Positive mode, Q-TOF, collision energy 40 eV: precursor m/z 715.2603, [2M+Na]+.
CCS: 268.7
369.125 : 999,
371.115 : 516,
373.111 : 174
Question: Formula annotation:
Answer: C18H22N2O3S
Question: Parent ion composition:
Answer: C36H44N4NaO6S2+
Question: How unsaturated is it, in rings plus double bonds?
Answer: 9
